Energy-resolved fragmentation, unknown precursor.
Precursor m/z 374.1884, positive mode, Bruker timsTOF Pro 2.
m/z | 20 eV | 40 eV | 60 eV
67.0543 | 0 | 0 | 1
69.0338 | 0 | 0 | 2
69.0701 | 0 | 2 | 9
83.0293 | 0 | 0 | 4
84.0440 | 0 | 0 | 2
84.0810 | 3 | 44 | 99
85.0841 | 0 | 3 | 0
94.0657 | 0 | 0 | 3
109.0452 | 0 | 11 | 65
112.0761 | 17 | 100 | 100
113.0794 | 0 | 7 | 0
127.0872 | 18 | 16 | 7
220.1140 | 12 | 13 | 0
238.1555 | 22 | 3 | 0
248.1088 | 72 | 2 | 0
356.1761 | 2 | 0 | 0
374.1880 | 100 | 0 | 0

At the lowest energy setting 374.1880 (C20H25FN3O3+) is the base peak; at the highest, 112.0761 (C6H10NO+) is.
Which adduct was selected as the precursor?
[M+H]+
Which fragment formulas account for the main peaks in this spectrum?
248.1088 C14H15FNO2+, 238.1555 C12H20N3O2+, 220.1140 C13H15FNO+, 127.0872 C6H11N2O+, 112.0761 C6H10NO+, 109.0452 C7H6F+, 84.0810 C5H10N+
So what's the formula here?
C20H24FN3O3
Can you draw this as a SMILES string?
Cc1cc(CN(C)C(=O)C2CCCN(C(=O)Cc3ccc(F)cc3)C2)no1
